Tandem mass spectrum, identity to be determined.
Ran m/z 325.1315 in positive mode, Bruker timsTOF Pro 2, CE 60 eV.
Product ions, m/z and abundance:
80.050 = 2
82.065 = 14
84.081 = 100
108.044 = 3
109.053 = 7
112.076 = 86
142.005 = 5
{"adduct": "[M+H]+", "formula": "C16H21ClN2O3", "smiles": "CC(C)Oc1ccc(NC(=O)C2CCCC(=O)N2C)c(Cl)c1"}
